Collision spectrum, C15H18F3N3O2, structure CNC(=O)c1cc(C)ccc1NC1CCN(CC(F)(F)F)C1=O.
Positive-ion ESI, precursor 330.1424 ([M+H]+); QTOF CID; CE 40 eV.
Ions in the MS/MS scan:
strong (>30%): 144.081 164.032 [C6H5F3NO+]
medium (5-30%): 107.073 [C7H9N+] 117.070 132.081 160.076 172.076 [C11H10NO+] 271.106 [C13H14F3N2O+] 281.090 [C14H12F3N2O+]
weak (<5%): 91.054 [C7H7+] 106.065 [C7H8N+] 261.083 [C14H11F2N2O+]
Ion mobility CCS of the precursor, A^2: 171.3
